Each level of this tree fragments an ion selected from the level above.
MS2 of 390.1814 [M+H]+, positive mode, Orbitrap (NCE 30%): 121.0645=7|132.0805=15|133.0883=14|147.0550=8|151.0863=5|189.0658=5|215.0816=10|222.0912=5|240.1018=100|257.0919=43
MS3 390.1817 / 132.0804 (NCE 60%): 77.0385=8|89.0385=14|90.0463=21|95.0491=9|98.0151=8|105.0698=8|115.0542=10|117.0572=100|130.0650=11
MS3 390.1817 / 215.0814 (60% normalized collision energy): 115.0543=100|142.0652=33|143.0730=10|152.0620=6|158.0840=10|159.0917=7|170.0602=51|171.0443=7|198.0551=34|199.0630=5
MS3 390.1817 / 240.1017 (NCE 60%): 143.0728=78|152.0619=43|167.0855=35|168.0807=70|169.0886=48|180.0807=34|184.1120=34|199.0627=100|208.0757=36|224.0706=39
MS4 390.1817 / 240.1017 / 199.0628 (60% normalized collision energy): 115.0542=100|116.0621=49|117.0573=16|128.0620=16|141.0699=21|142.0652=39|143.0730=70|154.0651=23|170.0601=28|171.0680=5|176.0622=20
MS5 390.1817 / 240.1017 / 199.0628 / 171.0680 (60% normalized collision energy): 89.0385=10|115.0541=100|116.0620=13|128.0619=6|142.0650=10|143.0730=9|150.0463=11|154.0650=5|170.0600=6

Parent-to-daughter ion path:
C23H24N3O3+, minus C14H14N2O3 gives C9H10N+
C23H24N3O3+, minus C11H13NO gives C12H11N2O2+
C23H24N3O3+, minus C8H10N2O gives C15H14NO2+, minus C3H5 gives C12H9NO2+, minus CO gives C11H9NO+
Question: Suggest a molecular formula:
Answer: C23H23N3O3
Question: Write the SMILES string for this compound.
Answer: o1ccc(C(=O)Nc2ccc(NC(C)=O)cc2)c1CN1c2ccccc2CC1C
